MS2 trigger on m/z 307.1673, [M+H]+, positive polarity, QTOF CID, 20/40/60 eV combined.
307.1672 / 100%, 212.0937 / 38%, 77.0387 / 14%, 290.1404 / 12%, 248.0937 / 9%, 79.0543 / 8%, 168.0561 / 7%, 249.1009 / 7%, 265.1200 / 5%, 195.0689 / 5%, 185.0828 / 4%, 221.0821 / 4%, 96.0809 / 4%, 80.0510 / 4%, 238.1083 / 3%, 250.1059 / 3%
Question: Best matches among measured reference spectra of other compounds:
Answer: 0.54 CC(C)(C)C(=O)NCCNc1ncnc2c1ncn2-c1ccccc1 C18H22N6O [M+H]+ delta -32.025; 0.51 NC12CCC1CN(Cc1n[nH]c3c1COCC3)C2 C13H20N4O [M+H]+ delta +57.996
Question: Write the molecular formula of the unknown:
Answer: C17H18N6
Question: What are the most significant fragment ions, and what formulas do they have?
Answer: 290.1404 C17H16N5+; 265.1200 C14H13N6+; 249.1009 C14H11N5+; 248.0937 C14H10N5+; 221.0821 C13H9N4+; 212.0937 C11H10N5+; 79.0543 C6H7+; 77.0387 C6H5+
Question: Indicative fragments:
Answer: 77.0387 = phenyl
Question: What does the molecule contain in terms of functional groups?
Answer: primary amine, benzene ring, pyrrolidine, pyrazole, pyrimidine
Question: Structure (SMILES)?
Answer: NC12CCC1CN(c1ncnc3c1cnn3-c1ccccc1)C2
